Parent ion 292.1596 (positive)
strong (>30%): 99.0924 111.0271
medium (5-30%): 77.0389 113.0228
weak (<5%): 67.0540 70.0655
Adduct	[M+H]+
Candidate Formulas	C8H20F3N5O3 (+1.7 ppm), C14H21N5S (+1.9 ppm), C10H21N5O5 (-6.7 ppm), C16H22ClN3 (+7.2 ppm); 16 CHNOPSFCl formulas within 10 ppm
Formula	C14H21N5S
Precursor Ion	C14H22N5S+
Fragments	111.0271 C6H7S+; 99.0924 C5H11N2+; 70.0655 C4H8N+
Smiles	CC(c1ccsc1)N1CCN(Cc2ncnn2C)CC1
Instrument	Bruker timsTOF Pro 2
Collision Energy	40 eV
Ccs	163.5
